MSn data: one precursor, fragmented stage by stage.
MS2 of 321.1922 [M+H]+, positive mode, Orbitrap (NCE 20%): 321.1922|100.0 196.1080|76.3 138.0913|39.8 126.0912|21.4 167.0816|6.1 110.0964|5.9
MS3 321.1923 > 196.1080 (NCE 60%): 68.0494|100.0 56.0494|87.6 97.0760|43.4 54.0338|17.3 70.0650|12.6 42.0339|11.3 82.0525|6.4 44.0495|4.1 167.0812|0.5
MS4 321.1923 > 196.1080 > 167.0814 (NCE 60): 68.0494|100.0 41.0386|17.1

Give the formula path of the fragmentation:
C16H25N4O3+ -(C7H11NO)-> C9H14N3O2+ -(CH3N)-> C8H11N2O2+
1. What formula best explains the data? C16H24N4O3
2. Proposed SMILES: CCN1C(=O)C2CN(Cc3nc(C(C)(C)C)co3)CCN2C1=O
